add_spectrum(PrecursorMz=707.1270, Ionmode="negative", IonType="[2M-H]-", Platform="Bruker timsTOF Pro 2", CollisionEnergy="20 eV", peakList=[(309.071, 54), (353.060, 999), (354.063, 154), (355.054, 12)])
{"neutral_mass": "354.0674", "formula": "C18H14N2O4S", "smiles": "O=C(O)C1Cc2ccccc2CN1C(=O)c1cnc(-c2ccco2)s1"}
